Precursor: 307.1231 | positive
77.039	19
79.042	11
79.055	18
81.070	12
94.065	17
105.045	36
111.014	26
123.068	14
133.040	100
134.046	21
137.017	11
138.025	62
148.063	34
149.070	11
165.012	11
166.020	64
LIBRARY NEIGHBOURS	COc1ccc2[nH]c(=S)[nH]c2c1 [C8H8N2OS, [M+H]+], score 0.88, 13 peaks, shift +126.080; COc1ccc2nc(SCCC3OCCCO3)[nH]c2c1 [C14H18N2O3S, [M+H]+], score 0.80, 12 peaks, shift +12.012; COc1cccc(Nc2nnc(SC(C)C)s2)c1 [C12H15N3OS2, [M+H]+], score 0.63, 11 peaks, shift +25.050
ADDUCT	[M+H]+
CANDIDATE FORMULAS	C14H18N4O2S (+2.5 ppm), C19H15FN2O (-3.3 ppm), C13H20ClF5 (-5.0 ppm); 41 CHNOPSFCl formulas within 10 ppm
FORMULA	C14H18N4O2S
FRAGMENTS	81.070 C6H9+; 79.055 C6H7+; 77.039 C6H5+
RDBE	8
NAME	1-(4-methoxyphenyl)-5-{[(oxan-4-yl)methyl]sulfanyl}-1H-1,2,3,4-tetrazole
SMILES	COc1ccc(-n2nnnc2SCC2CCOCC2)cc1
INSTRUMENT	Bruker timsTOF Pro 2
COLLISION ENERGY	60 eV
CCS	169.1
